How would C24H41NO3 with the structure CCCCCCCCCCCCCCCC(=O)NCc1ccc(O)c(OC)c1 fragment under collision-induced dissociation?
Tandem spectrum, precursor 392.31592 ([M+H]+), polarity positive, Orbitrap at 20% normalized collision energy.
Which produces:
137.05928 = 1.00 "C8H9O2+"; 239.23665 = 0.04 "C16H31O+"; 268.26345 = 0.05 "C17H34NO+"
